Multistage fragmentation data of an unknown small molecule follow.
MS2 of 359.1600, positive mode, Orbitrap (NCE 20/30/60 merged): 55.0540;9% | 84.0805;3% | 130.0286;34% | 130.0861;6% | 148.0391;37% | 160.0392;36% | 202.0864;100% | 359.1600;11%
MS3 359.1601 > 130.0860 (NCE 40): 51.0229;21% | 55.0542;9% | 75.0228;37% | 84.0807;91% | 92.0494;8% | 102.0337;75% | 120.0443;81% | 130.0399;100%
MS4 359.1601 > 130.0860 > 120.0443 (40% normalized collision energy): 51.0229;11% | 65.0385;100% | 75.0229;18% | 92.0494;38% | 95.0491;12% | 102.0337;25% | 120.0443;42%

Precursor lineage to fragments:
C19H23N2O5+ -(C13H11NO3)-> C6H12NO2+
Adduct	[M+H]+
Formula	C19H22N2O5
Smiles	CC(C)C(C(=O)N1CCC(C)(C(=O)O)C1)N1C(=O)c2ccccc2C1=O
